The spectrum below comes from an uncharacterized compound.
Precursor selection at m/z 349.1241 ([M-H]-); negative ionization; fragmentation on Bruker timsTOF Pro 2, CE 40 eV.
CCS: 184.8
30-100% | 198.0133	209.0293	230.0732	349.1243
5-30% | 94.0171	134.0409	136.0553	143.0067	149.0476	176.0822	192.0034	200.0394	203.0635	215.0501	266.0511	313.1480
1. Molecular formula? C17H20ClFN4O
2. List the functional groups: amide, secondary amine, benzene ring, piperidine, pyrazole, aryl fluoride, aryl chloride
3. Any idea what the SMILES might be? CN(Cc1ccc(F)cc1Cl)C(=O)c1cn[nH]c1C1CCCCN1
